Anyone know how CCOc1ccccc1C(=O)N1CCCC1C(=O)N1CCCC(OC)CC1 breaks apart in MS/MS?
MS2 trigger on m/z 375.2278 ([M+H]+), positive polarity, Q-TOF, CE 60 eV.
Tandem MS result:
m/z	Abundance [%]	Ion
91.0549	6	C7H7+
93.0339	12	C6H5O+
93.0705	7	C7H9+
103.0549	11	C8H7+
121.0292	100	C7H5O2+
121.0653	58	C8H9O+
131.0500	22	C9H7O+
149.0605	23	C9H9O2+
CCS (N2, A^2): 187.2
